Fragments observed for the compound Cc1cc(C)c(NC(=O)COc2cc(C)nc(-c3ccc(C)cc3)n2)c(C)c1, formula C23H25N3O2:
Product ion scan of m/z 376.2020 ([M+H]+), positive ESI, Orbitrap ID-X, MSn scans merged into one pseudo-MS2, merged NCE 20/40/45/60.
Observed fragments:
ProductMz,I(rel),label
42.0338,0.093,C2H4N+
65.0385,0.090,
84.0442,0.459,
91.0541,0.105,C7H7+
109.0758,0.042,C6H9N2+
116.0494,0.022,C8H6N+
118.0650,0.601,C8H8N+
132.0806,0.021,C9H10N+
148.1120,0.040,C10H14N+
161.0834,0.055,C10H11NO+
176.1069,0.067,C11H14NO+
201.1022,1.000,C12H13N2O+
376.2016,0.354,C23H26N3O2+
